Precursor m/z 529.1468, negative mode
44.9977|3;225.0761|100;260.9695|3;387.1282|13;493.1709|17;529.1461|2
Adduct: [M+Cl]-
Candidate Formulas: C16H25F3N10O3S (-2.0 ppm), C24H30O11 (-2.9 ppm), C16H31FN2O14 (+3.0 ppm), C20H25F2N8O3P (+3.8 ppm); 182 CHNOPSFCl formulas within 5 ppm
Formula: C24H30O11
Fragments: 493.1709 C24H29O11-, 387.1282 C17H23O10-, 225.0761 C11H13O5-, 44.9977 CHO2-
Name: challenge-204
Smiles: CC(O)C(O)(Cc1ccc(O)cc1)C(=O)OCc1ccc(OC2OC(CO)C(O)C(O)C2O)cc1
Instrument: Orbitrap ID-X
Collision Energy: NCE 15%
